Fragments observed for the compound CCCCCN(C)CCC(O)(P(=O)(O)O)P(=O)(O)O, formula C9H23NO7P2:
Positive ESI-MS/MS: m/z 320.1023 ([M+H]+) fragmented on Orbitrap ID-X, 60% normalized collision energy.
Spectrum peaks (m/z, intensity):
# high, >30%
58.0650 [C3H8N+], 114.1277 [C7H16N+]
# mid, 5-30%
44.0495 [C2H6N+], 102.1277 [C6H16N+]
# low, <5%
43.0542 [C3H7+], 55.0177, 100.1121 [C6H14N+], 121.0055 [C3H6O3P+]
